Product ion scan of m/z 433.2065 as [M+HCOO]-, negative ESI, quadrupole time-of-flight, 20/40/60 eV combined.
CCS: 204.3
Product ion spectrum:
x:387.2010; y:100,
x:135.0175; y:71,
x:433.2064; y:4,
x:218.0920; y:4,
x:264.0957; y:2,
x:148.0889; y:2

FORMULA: C18H27F3N4O2
PRECURSOR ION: C19H28F3N4O4-
FRAGMENTS: 387.2010 C18H26F3N4O2-; 218.0920 C9H11F3N3-; 135.0175 C4H2F3N2-
SMILES: CC1(C)CC(NC(=O)N2CCC(n3ccc(C(F)(F)F)n3)CC2)C(C)(C)O1
